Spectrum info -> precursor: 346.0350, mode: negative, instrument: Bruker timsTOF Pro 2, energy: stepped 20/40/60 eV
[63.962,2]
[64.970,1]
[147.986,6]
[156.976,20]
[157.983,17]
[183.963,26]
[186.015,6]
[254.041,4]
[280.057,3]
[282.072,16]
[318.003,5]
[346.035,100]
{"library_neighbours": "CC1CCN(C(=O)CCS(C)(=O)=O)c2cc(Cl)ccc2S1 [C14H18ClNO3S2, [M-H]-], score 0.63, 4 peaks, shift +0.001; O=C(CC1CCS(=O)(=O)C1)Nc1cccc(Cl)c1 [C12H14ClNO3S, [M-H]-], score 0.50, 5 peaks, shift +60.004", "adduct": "[M-H]-", "neutral_mass": "347.0417", "formula": "C14H18ClNO3S2", "fragments": "282.072 C14H17ClNOS-; 183.963 C7H3ClNOS-; 157.983 C6H5ClNS-", "name": "N-[5-chloro-2-(ethylsulfanyl)phenyl]-2-(1,1-dioxo-1lambda6-thiolan-3-yl)acetamide", "smiles": "CCSc1ccc(Cl)cc1NC(=O)CC1CCS(=O)(=O)C1"}
